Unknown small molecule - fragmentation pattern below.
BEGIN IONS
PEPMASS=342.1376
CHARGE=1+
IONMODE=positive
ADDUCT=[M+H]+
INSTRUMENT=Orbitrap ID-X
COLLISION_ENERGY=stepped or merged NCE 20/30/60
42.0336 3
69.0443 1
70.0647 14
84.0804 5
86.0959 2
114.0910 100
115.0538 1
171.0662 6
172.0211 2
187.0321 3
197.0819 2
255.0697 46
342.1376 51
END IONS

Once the [M+H]+ adduct is accounted for, M = 342.1376 - 1.0073 = 341.1303 Da.
Formula: C17H19N5OS, -2.1 ppm, RDBE 11 (one of 26 candidates at 5 ppm).
So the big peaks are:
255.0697 C13H11N4S+, loss of morpholine (C4H9NO)
114.0910 C6H12NO+, loss of C11H8N4S
84.0804 C5H10N+, loss of C12H10N4OS
70.0647 C4H8N+, loss of C13H12N4OS
Substructures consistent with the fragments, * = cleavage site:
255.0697 *CCSc1cc(-c2ccccc2)nc2ncnn12
114.0910 *CCN1CCOCC1
Taken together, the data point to c1ccc(-c2cc(SCCN3CCOCC3)n3ncnc3n2)cc1 (C17H19N5OS).
Closely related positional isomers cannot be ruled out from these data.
